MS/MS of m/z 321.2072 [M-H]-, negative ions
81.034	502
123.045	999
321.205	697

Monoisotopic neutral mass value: 322.2144
Identify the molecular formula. C19H30O4
Is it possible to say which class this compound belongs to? Lipids and lipid-like molecules > Fatty Acyls > Fatty alcohols
Putative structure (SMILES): CC(O)CCCCCCCCCC(=O)Cc1cc(O)cc(O)c1
Instrument: Orbitrap ID-X
Which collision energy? merged NCE 20/45/60
